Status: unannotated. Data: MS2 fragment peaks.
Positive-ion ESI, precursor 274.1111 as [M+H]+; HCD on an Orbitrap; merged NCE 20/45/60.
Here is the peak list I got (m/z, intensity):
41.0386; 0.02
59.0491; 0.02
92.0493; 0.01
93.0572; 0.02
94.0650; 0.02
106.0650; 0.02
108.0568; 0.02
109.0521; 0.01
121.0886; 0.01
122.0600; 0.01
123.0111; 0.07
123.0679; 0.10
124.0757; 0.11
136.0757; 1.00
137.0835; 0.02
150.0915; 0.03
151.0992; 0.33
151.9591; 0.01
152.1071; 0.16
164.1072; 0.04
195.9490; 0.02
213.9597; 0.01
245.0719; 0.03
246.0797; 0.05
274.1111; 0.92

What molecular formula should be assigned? C12H19NO4S
Elucidated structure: CCN(CCCS(=O)(=O)O)c1cccc(OC)c1
